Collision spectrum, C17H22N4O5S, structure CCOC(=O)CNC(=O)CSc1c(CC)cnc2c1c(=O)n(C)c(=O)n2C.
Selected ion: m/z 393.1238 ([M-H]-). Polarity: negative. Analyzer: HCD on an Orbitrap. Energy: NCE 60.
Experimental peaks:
250.0660:100[C11H12N3O2S-] 207.0600:63 193.0444:44 230.0941:28 232.1088:9
